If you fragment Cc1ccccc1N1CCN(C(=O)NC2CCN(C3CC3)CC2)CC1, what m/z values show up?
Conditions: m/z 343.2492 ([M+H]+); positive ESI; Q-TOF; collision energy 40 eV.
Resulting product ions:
LARGE (>30%):
124.1128 [C8H14N+] / 167.1187 [C9H15N2O+]
MEDIUM (5-30%):
122.0971 [C8H12N+] / 134.0972 [C9H12N+] / 177.1398 [C11H17N2+]
SMALL (<5%):
96.0815 [C6H10N+] / 203.1184 [C12H15N2O+]
CCS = 192.5
